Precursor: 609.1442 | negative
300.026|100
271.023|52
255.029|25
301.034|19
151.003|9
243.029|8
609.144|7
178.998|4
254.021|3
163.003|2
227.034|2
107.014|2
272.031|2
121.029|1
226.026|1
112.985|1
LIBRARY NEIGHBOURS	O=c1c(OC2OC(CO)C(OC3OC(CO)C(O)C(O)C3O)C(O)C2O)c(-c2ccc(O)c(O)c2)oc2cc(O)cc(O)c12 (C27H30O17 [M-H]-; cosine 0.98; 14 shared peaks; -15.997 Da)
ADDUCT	[M-H]-
CANDIDATE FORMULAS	C21H34ClF2N2O12P (+1.4 ppm), C27H30O16 (-3.1 ppm), C24H26Cl2F2N10O3 (-3.2 ppm), C15H28ClF5N8O10 (-3.7 ppm), C15H31Cl2F3N8O10 (+3.7 ppm); 510 CHNOPSFCl formulas within 5 ppm
FORMULA	C27H30O16
NP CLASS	Shikimates and Phenylpropanoids; Flavonoids; Flavonols
SMILES	CC1OC(OCC2OC(Oc3c(-c4ccc(O)c(O)c4)oc4cc(O)cc(O)c4c3=O)C(O)C(O)C2O)C(O)C(O)C1O
REPORTED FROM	Hypericum perforatum, Styphnolobium japonicum, Vitis vinifera, Ginkgo biloba, among others
INSTRUMENT	Orbitrap ID-X
COLLISION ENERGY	stepped or merged NCE 20/45/60
